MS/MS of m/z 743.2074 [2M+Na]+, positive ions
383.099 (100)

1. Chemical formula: C19H15F3N2O2
2. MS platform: Bruker timsTOF Pro 2
3. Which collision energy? 20 eV
4. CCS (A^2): 246.6
